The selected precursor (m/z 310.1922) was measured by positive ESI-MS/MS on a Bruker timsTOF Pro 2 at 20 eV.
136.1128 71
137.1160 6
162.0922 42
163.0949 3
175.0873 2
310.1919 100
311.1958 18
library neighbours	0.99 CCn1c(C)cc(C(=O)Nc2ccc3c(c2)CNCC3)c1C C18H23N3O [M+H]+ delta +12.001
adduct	[M+H]+
candidate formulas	C16H24FN3O2 (-1.1 ppm), C19H23N3O (+2.6 ppm), C14H23F4N3 (+6.8 ppm); 15 CHNOPSFCl formulas within 10 ppm
formula	C19H23N3O
rdbe	10
smiles	Cc1cc(C(=O)Nc2ccc3c(c2)CNCC3)c(C)n1C1CC1
name	1-cyclopropyl-2,5-dimethyl-N-(1,2,3,4-tetrahydroisoquinolin-7-yl)-1H-pyrrole-3-carboxamide
